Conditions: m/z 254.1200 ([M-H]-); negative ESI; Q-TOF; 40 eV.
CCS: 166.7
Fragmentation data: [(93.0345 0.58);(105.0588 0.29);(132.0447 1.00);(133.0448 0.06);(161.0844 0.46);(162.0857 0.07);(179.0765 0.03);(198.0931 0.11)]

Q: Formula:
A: C16H17NO2
Q: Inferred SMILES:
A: CCC(=O)Nc1cccc(COc2ccccc2)c1
